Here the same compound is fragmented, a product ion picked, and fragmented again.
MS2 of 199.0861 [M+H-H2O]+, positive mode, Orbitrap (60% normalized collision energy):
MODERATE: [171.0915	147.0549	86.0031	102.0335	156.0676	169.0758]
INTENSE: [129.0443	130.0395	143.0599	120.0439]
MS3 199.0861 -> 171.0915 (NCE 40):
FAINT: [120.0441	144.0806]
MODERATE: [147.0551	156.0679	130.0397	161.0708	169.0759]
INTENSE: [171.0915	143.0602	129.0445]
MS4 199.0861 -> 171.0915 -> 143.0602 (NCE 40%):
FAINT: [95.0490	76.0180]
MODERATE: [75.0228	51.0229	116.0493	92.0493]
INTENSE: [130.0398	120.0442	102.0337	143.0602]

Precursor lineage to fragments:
C12H11N2O+ -(CO)-> C11H11N2+ -(C2H4)-> C9H7N2+
Question: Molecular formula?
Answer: C12H12N2O2
Question: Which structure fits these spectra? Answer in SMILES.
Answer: CC(Cc1cnc2ccccc2n1)C(=O)O
